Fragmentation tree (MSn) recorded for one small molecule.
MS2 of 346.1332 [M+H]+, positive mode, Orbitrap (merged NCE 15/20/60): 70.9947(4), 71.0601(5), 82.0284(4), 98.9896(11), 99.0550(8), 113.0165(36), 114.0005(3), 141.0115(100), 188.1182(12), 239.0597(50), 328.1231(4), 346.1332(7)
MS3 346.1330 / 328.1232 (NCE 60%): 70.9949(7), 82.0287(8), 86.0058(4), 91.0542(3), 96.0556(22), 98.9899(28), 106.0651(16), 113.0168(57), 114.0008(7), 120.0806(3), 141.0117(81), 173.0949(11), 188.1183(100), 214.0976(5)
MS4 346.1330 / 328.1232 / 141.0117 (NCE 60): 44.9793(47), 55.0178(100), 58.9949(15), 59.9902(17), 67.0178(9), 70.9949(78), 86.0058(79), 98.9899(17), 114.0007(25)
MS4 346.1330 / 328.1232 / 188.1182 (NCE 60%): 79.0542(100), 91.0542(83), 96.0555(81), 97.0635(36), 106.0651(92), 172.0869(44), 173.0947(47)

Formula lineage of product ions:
C16H20N5O2S+, minus H2O gives C16H18N5OS+, minus C11H13N3 gives C5H5N2OS+
C16H20N5O2S+, minus H2O gives C16H18N5OS+, minus C5H4N2OS gives C11H14N3+
What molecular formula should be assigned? C16H19N5O2S. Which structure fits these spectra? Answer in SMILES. CC(CC(=O)Nc1ccccc1C)=NNC(=O)Cc1csc(N)n1.
